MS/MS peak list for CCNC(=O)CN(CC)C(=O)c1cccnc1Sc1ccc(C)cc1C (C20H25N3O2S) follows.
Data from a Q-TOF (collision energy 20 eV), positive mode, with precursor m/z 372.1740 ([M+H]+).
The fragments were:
strong (>30%): 242.0637 266.0959 327.1165 372.1746
medium (5-30%): 244.0620 268.0938 299.1206
weak (<5%): 131.1186 329.1147
Ion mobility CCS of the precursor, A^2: 192.3
